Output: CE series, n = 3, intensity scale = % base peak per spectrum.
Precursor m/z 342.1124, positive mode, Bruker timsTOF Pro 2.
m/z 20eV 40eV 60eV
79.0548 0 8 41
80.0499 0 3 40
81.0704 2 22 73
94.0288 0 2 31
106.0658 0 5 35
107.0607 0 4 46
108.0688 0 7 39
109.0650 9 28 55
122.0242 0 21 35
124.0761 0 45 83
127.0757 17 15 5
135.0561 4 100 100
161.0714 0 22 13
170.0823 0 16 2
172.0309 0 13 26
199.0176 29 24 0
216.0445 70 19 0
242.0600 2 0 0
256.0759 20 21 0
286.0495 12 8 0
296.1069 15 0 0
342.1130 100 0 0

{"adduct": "[M+H]+", "formula": "C14H19N3O5S", "smiles": "CNS(=O)(=O)c1ccc(C(=O)NC2(C)CC(C)(C)OC2=O)cn1"}
